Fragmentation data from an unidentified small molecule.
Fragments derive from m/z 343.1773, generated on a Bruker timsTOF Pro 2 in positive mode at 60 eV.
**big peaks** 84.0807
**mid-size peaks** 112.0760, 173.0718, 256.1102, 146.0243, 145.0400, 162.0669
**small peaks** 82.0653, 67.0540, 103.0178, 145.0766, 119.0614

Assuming [M+H]+, subtracting the adduct gives 343.1773 - 1.0073 = 342.1700 Da for the neutral.
Mass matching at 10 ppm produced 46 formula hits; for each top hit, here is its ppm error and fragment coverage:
C11H22N10OS +0.4 ppm, 100%
C9H24FN8O3P +2.1 ppm, 96%
C18H22N4O3 +2.4 ppm, 100%
C12H23N8O2P +5.5 ppm, 100%
C11H19FN10O2 +6.9 ppm, 100%
Tied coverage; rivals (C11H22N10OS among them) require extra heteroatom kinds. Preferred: C18H22N4O3, +2.4 ppm, RDBE 10.
Explaining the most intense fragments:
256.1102 C14H14N3O2+, loss of C4H9NO
173.0718 C10H9N2O+, loss of C8H14N2O2
145.0400 C8H5N2O+, loss of C10H18N2O2
112.0760 C6H10NO+, loss of C12H13N3O2
84.0807 C5H10N+, loss of C13H13N3O3; tetrahydropyridinium (piperidine type)
Candidate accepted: CCCC(=O)N1CCCC(c2nc(-c3ccc(C(N)=O)cc3)no2)C1, C18H22N4O3.
